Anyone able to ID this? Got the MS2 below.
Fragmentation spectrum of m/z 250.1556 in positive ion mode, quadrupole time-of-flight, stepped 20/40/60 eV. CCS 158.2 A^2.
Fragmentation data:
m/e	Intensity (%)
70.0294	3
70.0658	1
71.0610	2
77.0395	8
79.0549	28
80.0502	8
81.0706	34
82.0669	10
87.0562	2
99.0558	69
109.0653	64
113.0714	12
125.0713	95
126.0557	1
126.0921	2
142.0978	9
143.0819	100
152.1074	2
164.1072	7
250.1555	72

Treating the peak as [M+H]+ leaves a neutral of 250.1556 - 1.0073 = 249.1483 Da.
10 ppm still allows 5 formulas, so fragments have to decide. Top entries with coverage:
C10H20FN3O3 -2.2 ppm, 44%
C13H19N3O2 +2.4 ppm, 86%
C11H24NO3P -4.2 ppm, 8%
C8H20ClN7 +5.8 ppm, 0%
Selected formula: C13H19N3O2 (error +2.4 ppm, RDBE 6).
Sub-formulas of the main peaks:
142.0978 C6H12N3O+, loss of C7H8O
125.0713 C6H9N2O+, loss of C7H11NO
113.0714 C5H9N2O+, loss of C8H11NO
109.0653 C7H9O+, loss of C6H11N3O
99.0558 C4H7N2O+, loss of C9H13NO
82.0669 C5H8N+, loss of C8H12N2O2
81.0706 C6H9+, loss of C7H11N3O2
80.0502 C5H6N+, loss of C8H14N2O2
79.0549 C6H7+, loss of C7H13N3O2
Assign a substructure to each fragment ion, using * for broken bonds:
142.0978 *N1CC(N2CCNC2=O)C1
125.0713 *CC(C*)N1CCNC1=O
109.0653 *C(=O)C1C2CCCC21
99.0558 *C(*)N1CCNC1=O
On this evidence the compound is 1-(1-{bicyclo[3.1.0]hexane-6-carbonyl}azetidin-3-yl)imidazolidin-2-one (C13H19N3O2), SMILES O=C(C1C2CCCC21)N1CC(N2CCNC2=O)C1.
